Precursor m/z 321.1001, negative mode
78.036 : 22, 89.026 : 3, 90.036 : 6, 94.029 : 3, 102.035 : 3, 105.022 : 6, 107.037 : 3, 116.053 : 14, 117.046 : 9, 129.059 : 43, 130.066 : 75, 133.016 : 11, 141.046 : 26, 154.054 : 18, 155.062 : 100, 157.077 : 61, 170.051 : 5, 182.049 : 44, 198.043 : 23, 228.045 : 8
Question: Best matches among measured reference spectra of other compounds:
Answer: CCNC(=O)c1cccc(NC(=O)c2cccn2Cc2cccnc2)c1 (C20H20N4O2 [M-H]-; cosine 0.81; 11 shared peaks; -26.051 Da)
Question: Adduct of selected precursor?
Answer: [M-H]-
Question: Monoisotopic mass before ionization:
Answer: 322.1066
Question: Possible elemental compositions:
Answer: C17H14N4O3 (+2.4 ppm), C10H22F3N2O2PS (-5.6 ppm), C12H20FN2O5P (-6.2 ppm), C16H18O7 (+6.6 ppm), C12H22F4OS2 (+7.9 ppm); 61 CHNOPSFCl formulas within 10 ppm
Question: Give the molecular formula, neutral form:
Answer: C17H14N4O3
Question: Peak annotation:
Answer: 198.043 C11H6N2O2-; 182.049 C11H6N2O-; 157.077 C10H9N2-; 155.062 C10H7N2-; 154.054 C10H6N2-; 102.035 C7H4N-; 90.036 C6H4N-; 78.036 C5H4N-
Question: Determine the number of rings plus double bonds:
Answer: 13
Question: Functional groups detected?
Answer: amide, nitro, benzene ring, pyridine
Question: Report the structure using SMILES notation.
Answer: O=C(Nc1cccc([N+](=O)[O-])c1)c1cccn1Cc1cccnc1
Question: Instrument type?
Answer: Bruker timsTOF Pro 2
Question: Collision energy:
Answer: 60 eV
Question: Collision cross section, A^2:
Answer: 176.6
